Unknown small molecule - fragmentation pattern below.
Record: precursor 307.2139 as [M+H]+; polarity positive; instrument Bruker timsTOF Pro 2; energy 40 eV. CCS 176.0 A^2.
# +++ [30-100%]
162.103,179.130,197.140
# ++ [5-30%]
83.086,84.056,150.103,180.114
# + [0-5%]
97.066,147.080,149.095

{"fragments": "197.140 C9H17N4O+, 180.114 C9H14N3O+, 179.130 C9H15N4+, 162.103 C9H12N3+, 83.086 C6H11+", "formula": "C16H26N4O2", "smiles": "C1C(c2nncn2C)CC(CNC(=O)C2CCCCC2)C1O", "name": "N-{[(1R,2R,4S)-2-hydroxy-4-(4-methyl-4H-1,2,4-triazol-3-yl)cyclopentyl]methyl}cyclohexanecarboxamide"}
